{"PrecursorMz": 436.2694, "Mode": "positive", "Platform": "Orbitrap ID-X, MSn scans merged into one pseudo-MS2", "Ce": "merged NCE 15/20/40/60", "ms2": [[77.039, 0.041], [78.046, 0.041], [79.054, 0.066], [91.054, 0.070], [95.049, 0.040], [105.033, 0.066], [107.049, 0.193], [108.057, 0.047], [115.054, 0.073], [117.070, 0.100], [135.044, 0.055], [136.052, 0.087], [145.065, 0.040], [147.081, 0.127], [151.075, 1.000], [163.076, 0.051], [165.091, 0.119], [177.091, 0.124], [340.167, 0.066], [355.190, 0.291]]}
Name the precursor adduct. [M+NH4]+. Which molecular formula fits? C24H34O6. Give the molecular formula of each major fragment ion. 355.190 C22H27O4+, 177.091 C11H13O2+, 165.091 C10H13O2+, 151.075 C9H11O2+, 147.081 C10H11O+, 136.052 C8H8O2+, 117.070 C9H9+, 107.049 C7H7O+. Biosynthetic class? Shikimates and Phenylpropanoids > Lignans > Dibenzylbutane lignans. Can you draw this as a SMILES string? COCC(Cc1ccc(OC)c(OC)c1)C(COC)Cc1ccc(OC)c(OC)c1. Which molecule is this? Phyllanthin. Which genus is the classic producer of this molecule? Phyllanthus.
